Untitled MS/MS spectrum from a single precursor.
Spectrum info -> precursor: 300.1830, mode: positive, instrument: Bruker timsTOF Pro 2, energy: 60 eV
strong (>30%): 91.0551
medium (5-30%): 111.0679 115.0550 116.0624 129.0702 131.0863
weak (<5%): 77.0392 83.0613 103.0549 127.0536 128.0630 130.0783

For [M+H]+ the neutral molecule weighs 300.1830 - 1.0073 = 299.1757.
15 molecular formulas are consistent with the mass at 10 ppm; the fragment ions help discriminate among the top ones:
C13H22FN5O2 -0.1 ppm, 86%
C14H26N3O2P -1.8 ppm, 86%
C15H26ClN3O -2.4 ppm, 57%
C16H21N5O +3.7 ppm, 99%
C13H25N5OS -7.5 ppm, 85%
C16H21N5O was retained as the molecular formula: +3.7 ppm, RDBE 9, best fragment agreement.
Fragments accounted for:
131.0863 C10H11+, loss of C6H11N5O
129.0702 C10H9+, loss of C6H13N5O
128.0630 C10H8+, loss of C6H14N5O
116.0624 C9H8+, loss of C7H14N5O
115.0550 C9H7+, loss of C7H15N5O
111.0679 C4H7N4+, loss of C12H15NO
91.0551 C7H7+, loss of C9H15N5O; benzyl/tropylium
Bond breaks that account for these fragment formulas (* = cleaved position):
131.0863 *C1CCc2ccccc2C1
129.0702 *C1CCc2ccccc2C1
116.0624 *CCc1ccccc1C*
115.0550 *CCc1ccccc1C*
What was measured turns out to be CN(C(=O)CCCc1nnn[nH]1)C1CCc2ccccc2C1, i.e. C16H21N5O.
